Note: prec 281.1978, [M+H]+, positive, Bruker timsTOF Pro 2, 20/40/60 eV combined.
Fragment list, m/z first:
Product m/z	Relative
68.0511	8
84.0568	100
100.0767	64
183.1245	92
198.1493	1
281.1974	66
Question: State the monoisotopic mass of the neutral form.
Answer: 280.1899
Question: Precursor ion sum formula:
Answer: C14H25N4O2+
Question: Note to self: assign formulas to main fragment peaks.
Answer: 183.1245 C8H15N4O+; 100.0767 C5H10NO+; 84.0568 C3H6N3+; 68.0511 C4H6N+
Question: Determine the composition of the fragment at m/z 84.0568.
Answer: C3H6N3+
Question: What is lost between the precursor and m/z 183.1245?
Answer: C6H10O
Question: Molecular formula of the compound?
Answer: C14H24N4O2
Question: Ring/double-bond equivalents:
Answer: 5
Question: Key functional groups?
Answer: amide; methoxy; pyrrolidine
Question: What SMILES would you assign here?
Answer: CCC(CC)C(=O)N1CC(OC)CC1c1nncn1C
